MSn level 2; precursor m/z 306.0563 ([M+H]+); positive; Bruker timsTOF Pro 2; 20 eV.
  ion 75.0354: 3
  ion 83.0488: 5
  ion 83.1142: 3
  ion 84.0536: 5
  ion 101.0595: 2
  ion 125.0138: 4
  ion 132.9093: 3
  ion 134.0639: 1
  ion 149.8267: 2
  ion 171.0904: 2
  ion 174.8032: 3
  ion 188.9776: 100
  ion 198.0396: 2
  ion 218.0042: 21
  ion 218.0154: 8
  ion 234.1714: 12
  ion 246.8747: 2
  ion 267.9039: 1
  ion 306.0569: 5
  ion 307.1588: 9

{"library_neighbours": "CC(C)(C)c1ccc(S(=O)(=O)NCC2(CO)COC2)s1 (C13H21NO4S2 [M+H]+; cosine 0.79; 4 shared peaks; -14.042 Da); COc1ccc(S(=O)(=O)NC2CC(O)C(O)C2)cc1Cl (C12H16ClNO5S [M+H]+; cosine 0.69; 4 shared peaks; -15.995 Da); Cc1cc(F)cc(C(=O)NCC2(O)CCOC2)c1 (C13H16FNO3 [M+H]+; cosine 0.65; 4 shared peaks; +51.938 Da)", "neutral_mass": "305.0489", "candidate_formulas": "C12H16ClNO4S (+0.5 ppm), C16H5F2N5 (-7.5 ppm), C11H13FNO6P (+8.4 ppm); 64 CHNOPSFCl formulas within 10 ppm", "formula": "C12H16ClNO4S", "smiles": "Cc1ccc(S(=O)(=O)NCC2(CO)COC2)cc1Cl"}
